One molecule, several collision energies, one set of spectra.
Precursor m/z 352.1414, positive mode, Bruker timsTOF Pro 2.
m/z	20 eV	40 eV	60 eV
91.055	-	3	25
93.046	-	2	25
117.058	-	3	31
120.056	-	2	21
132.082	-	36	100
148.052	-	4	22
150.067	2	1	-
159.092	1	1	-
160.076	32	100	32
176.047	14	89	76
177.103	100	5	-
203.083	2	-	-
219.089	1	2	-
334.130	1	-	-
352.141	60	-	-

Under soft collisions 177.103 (C10H13N2O+) leads; under hard collisions 132.082 (C9H10N+) leads.
ADDUCT	[M+H]+
FRAGMENTS	177.103 C10H13N2O+; 176.047 C8H6N3O2+; 160.076 C10H10NO+; 148.052 C7H6N3O+; 132.082 C9H10N+; 120.056 C6H6N3+; 117.058 C8H7N+; 93.046 C5H5N2+
FORMULA	C18H17N5O3
SMILES	Cn1ncc2c(O)c(C(=O)NCCN3C(=O)Cc4ccccc43)cnc21
